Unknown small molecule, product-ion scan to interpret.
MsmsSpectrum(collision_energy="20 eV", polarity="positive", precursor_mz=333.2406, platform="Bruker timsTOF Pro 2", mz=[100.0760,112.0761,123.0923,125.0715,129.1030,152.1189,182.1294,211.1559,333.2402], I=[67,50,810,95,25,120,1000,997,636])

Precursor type [M+H]+; M(neutral) = 333.2406 - 1.0073 = 332.2333 Da.
Q: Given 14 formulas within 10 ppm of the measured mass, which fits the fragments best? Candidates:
C14H29FN6O2 -0.8 ppm, 100%
C15H33N4O2P -2.4 ppm, 100%
C17H28N6O +2.6 ppm, 100%
Result: C17H28N6O (+2.6 ppm, RDBE 7). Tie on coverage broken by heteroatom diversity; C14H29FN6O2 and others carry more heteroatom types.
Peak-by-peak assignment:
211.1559 C10H19N4O+, loss of C7H10N2
182.1294 C9H16N3O+, loss of C8H13N3
152.1189 C8H14N3+, loss of C9H15N3O
125.0715 C6H9N2O+, loss of C11H20N4
123.0923 C7H11N2+, loss of C10H18N4O
Which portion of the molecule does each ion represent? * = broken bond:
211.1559 *NCC1OCCN(C)C1c1cncn1C
182.1294 *C1OCCN(C)C1c1cncn1C
152.1189 *CNC(C)c1cc(C)n(C)n1
125.0715 *NCC1OCCN(C)C1*
Annotation: Cc1cc(C(C)NCC2OCCN(C)C2c2cncn2C)nn1C, C17H28N6O
